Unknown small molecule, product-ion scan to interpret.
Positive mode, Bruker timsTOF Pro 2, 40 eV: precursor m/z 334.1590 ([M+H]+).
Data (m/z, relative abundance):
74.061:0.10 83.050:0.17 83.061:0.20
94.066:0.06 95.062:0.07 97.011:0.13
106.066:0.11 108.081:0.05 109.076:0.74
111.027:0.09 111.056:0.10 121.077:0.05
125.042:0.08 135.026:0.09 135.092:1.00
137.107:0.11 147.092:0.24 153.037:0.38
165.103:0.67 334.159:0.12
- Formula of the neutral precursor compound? C17H23N3O2S
- Structure, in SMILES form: Cn1cncc1C1CC(NC(=O)CCCc2cccs2)CCO1
